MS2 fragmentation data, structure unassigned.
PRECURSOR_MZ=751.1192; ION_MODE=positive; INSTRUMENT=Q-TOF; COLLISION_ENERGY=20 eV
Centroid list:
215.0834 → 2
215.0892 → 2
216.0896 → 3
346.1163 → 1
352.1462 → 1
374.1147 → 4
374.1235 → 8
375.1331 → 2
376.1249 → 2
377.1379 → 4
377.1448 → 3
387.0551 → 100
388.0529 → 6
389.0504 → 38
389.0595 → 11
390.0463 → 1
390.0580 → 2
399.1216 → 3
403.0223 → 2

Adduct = [2M+Na]+
Formula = C17H17ClN2O3S
Smiles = CC(=O)Nc1ccc(S(=O)(=O)N2CCC2c2ccc(Cl)cc2)cc1
Name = N-(4-{[2-(4-chlorophenyl)azetidin-1-yl]sulfonyl}phenyl)acetamide
